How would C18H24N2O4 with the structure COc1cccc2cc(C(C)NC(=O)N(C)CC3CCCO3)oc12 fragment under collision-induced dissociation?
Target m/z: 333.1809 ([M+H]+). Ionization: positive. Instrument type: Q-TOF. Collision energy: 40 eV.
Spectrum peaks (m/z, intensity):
<mz>67.0542 85.0647 91.0547 98.0969 109.0528 114.0915 116.1075 117.0704 132.0577 142.0867 144.0575 147.0808 160.0525 175.0760</mz>
<intensity>4 19 9 10 6 13 46 4 4 15 5 6 11 100</intensity>
<ann>"C5H7+" "C5H9O+" "C7H7+" "C6H12N+" "C6H7NO+" "C6H12NO+" "C6H14NO+" "C9H9+" "C9H8O+" "C7H12NO2+" "C10H8O+" "C10H11O+" "C10H8O2+" "C11H11O2+"</ann>
CCS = 180.4
